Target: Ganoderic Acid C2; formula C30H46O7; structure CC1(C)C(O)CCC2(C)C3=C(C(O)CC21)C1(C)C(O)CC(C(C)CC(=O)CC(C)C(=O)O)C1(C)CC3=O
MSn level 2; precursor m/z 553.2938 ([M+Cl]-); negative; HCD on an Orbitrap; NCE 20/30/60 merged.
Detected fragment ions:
     mass         I
 149.0972        99
 151.1124       204
 162.0681        83
 195.1025       128
 235.1706        88
 287.1659      1000
 287.2017       124
 301.1818       378
 302.1902       128
 303.1972       249
 517.3198       959
